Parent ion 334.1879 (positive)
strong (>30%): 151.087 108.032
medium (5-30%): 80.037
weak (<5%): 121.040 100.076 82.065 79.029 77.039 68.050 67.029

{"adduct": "[M+H]+", "candidate_formulas": "C8H25ClFN9O2 (+0.7 ppm), C16H23N5O3 (+1.6 ppm), C16H31NO2S2 (+3.0 ppm), C16H26ClF2N3 (+6.9 ppm), C11H21F2N9O (-9.3 ppm); 23 CHNOPSFCl formulas within 10 ppm", "formula": "C16H23N5O3", "smiles": "COC1CC(c2nc(C)no2)N(C(=O)c2cc(CC(C)C)n[nH]2)C1", "name": "5-[(2R,4S)-4-methoxy-1-[3-(2-methylpropyl)-1H-pyrazole-5-carbonyl]pyrrolidin-2-yl]-3-methyl-1,2,4-oxadiazole", "instrument": "Bruker timsTOF Pro 2", "collision_energy": "60 eV", "ccs": "181.4"}
